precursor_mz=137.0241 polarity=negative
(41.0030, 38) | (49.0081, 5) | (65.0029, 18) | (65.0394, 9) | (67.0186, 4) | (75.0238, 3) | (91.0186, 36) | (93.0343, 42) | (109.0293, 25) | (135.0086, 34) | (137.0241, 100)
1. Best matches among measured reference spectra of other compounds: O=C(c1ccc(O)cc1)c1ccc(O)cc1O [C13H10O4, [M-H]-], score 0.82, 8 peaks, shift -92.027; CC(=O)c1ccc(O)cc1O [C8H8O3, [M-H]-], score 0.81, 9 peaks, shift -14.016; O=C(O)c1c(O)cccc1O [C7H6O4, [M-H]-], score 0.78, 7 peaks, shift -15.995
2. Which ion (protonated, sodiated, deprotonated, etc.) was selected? [M-H]-
3. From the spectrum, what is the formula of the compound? C7H6O3
4. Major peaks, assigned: 109.0293 C6H5O2-, 93.0343 C6H5O-, 91.0186 C6H3O-, 75.0238 C6H3-, 65.0394 C5H5-
5. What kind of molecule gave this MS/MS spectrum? Carbonyl compounds
6. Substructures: aldehyde, phenol, benzene ring
7. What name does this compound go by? 2,4-DIHYDROXYBENZALDEHYDE
8. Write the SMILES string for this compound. O=Cc1ccc(O)cc1O
9. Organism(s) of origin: Morus macroura, Morus alba, Cassia grandis, Cassia fistula
10. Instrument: Orbitrap ID-X, MSn scans merged into one pseudo-MS2
11. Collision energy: stepped or merged NCE 20/30/40/60
